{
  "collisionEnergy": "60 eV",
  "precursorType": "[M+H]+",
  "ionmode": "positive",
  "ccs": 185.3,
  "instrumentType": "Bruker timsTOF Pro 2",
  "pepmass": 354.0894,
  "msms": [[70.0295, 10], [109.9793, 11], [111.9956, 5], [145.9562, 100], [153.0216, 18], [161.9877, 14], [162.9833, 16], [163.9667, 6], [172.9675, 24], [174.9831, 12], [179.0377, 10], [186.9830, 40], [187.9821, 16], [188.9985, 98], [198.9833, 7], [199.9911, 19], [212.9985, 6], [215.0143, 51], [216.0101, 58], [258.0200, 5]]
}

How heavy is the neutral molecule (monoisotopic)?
353.0810
Which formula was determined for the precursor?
C15H18Cl2N5O+
Anyone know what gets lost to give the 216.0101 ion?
C7H10N2O
Identify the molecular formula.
C15H17Cl2N5O
Degree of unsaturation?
9
SMILES:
O=C(CCn1ccnc1)N1CCN(c2ncc(Cl)cc2Cl)CC1
